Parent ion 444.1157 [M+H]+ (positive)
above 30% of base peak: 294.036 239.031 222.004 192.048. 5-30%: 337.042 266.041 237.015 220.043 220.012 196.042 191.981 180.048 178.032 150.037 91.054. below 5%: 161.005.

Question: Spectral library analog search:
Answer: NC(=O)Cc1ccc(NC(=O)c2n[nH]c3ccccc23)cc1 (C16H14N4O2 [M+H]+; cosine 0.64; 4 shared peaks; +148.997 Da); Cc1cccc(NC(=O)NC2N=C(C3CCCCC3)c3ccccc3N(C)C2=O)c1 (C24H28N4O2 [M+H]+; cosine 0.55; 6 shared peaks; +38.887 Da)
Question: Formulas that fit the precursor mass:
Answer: C18H20F6NO3P (-0.2 ppm), C20H21N5O3S2 (-0.4 ppm), C14H27Cl2N7OS2 (-2.6 ppm), C23H20F2NO4P (-3.1 ppm), C16H22Cl2F3N5O2 (-4.2 ppm); 139 CHNOPSFCl formulas within 5 ppm
Question: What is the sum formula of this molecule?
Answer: C20H21N5O3S2
Question: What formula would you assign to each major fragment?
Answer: 294.036 C12H12N3O2S2+, 239.031 C10H11N2OS2+, 237.015 C10H9N2OS2+, 222.004 C10H8NOS2+, 91.054 C7H7+
Question: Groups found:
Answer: amide; imide; urea; thioether; benzene ring; thiophene; pyrimidine
Question: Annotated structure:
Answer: Nn1c(SCC(=O)NC(=O)NCc2ccccc2)nc2sc3c(c2c1=O)CCCC3
Question: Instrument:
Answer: Orbitrap ID-X, MSn scans merged into one pseudo-MS2
Question: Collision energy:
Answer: stepped or merged NCE 15/20/40/60
